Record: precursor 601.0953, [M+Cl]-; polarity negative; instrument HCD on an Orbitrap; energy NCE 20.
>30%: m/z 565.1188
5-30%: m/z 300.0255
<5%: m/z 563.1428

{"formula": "C25H26O15", "fragments": "565.1188 C25H25O15-", "neutral_losses": "ClH (hydrogen chloride) to 565.1188", "np_class": "Shikimates and Phenylpropanoids / Flavonoids / Flavonols", "smiles": "O=c1c(OC2OC(CO)C(O)C2OC2OCC(O)C(O)C2O)c(-c2ccc(O)c(O)c2)oc2cc(O)cc(O)c12", "name": "Quercetin 3-xylosyl-(1->2)-alpha-L-arabinofuranoside", "reported_from": "Persoonia gunnii, Cenarrhenes nitida and 2 more"}
